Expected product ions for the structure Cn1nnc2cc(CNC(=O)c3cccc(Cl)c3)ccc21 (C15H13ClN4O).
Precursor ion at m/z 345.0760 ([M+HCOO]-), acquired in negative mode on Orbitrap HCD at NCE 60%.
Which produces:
TALL, > 30 %:
44.9977
MEDIUM, 5–30 %:
41.9980; 117.0453
SHORT, ≤ 5 %:
116.0502
